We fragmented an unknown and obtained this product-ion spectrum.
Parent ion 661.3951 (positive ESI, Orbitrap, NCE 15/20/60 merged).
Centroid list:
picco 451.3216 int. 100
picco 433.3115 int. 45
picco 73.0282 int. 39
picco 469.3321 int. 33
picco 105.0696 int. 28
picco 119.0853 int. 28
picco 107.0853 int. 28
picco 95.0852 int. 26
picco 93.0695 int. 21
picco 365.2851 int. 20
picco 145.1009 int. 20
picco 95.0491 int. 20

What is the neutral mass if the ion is [M+H]+? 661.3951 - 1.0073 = 660.3878 Da.
My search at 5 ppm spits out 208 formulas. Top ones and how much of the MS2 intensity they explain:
C33H53ClN8O4 0.0 ppm, 100%
C38H60O5S2 -0.6 ppm, 100%
C37H56O10 +0.7 ppm, 100%
Result: C37H56O10 (+0.7 ppm, RDBE 10). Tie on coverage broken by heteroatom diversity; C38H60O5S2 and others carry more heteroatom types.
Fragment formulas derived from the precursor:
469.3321 C30H45O4+, loss of C7H12O6
451.3216 C30H43O3+, loss of C7H14O7
433.3115 C30H41O2+, loss of C7H16O8
119.0853 C9H11+, loss of C28H46O10
107.0853 C8H11+, loss of C29H46O10
105.0696 C8H9+, loss of C29H48O10
73.0282 C3H5O2+, loss of C34H52O8
Structural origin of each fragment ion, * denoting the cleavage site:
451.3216 *C1CCC23CC24CC(*)C2(C)C5C(C)CC6(OCC7(C)OC76)OC5CC2(C)C4CCC3C1(C)C
Compound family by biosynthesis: Terpenoids > Triterpenoids
On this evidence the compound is 26-Deoxyactein (C37H56O10), SMILES CC(=O)OC1CC23CC24CCC(OC2OCC(O)C(O)C2O)C(C)(C)C4CCC3C2(C)CC3OC4(CC(C)C3C12C)OCC1(C)OC14.
